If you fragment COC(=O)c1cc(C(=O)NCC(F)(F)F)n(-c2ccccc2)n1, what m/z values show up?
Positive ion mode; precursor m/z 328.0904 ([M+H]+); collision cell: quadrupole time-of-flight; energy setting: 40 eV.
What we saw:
- minor (0-5%): 106.0105 [C3H2F2NO+] 141.0455 169.0408 174.0169 202.0233 [C7H3F3N3O+] 276.0589 314.0759 [C13H11F3N3O3+]
- moderate (5-30%): 116.0501 142.0533 143.0608 [C9H7N2+]
- major (30-100%): 171.0559 296.0648 [C13H9F3N3O2+]
